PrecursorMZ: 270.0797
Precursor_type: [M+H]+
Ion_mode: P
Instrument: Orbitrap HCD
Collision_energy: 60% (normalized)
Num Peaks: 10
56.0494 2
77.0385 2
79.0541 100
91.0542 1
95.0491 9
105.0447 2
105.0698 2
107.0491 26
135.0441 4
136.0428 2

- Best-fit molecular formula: C12H15NO4S
- Inferred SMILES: O=C(O)C(c1ccccc1)N1CCS(=O)(=O)CC1
